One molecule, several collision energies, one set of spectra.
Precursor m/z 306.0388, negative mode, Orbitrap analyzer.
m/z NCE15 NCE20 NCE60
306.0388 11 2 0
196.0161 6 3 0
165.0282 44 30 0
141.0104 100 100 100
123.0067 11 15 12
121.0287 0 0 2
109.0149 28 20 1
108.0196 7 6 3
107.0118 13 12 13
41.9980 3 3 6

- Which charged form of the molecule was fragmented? [M-H]-
- Give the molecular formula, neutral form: C12H10ClN5O3
- Output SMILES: Cc1cc(Cl)ccc1OCc1nc(-c2nonc2N)no1
